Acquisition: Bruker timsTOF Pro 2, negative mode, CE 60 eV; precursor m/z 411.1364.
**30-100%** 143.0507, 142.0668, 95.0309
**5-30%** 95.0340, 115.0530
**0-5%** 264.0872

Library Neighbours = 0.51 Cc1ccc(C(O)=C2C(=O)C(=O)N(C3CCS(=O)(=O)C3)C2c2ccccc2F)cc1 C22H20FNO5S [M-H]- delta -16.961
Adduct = [M+HCOO]-
Candidate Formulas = C21H19FN2O3 (+0.6 ppm), C14H16F2N8O2 (+4.8 ppm), C12H22F4N2O6 (-8.7 ppm), C9H25F2N6O3PS (-8.9 ppm), C10H25Cl2FN6O3 (+8.9 ppm); 96 CHNOPSFCl formulas within 10 ppm
Formula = C21H19FN2O3
Fragments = 143.0507 C10H7O-, 115.0530 C4H7N2O2-, 95.0309 C6H4F-
Smiles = O=C(COc1ccc2ccccc2c1)NCCNC(=O)c1ccc(F)cc1
